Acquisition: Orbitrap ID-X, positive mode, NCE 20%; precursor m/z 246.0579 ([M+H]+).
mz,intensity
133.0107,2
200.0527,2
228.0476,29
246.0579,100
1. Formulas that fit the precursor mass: C13H11NO2S (-1.7 ppm), C7H10F3NO5 (-2.0 ppm), C8H11F4NOS (+3.6 ppm), C6H14ClFN3O2P (+4.1 ppm); 11 CHNOPSFCl formulas within 5 ppm
2. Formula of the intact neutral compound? C13H11NO2S
3. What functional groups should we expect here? carboxylic acid; benzene ring; thiazole
4. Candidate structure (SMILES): O=C(O)c1sc(C2CC2)nc1-c1ccccc1
